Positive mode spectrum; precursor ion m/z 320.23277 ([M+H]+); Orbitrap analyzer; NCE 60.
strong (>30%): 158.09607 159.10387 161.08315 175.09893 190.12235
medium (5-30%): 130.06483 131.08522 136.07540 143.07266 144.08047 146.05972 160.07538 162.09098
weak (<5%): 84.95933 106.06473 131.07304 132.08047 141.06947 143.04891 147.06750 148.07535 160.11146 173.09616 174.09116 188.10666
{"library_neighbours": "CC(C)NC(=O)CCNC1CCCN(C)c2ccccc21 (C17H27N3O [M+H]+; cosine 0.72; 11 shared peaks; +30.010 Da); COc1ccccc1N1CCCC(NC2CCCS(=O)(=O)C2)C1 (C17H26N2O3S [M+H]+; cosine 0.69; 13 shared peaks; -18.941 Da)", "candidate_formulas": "C18H29N3O2 (-1.5 ppm), C11H26FN9O (+3.3 ppm), C11H29N9S (-3.7 ppm); 4 CHNOPSFCl formulas within 5 ppm", "formula": "C18H29N3O2", "smiles": "COc1c(N)ccc2c1CCCC(N1CCN(CCO)CC1)C2"}
